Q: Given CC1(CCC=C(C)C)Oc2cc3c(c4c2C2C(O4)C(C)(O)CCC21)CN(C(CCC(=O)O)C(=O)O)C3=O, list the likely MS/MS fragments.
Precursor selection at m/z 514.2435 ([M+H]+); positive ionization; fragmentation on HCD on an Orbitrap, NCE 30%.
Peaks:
# big peaks (30-100%)
422.2333 [C26H32NO4+], 450.2279 [C27H32NO5+], 468.2386 [C27H34NO6+]
# mid-size peaks (5-30%)
367.1907 [C23H27O4+], 385.2020, 404.2228 [C26H30NO3+], 496.2334 [C28H34NO7+], 514.2434 [C28H36NO8+]
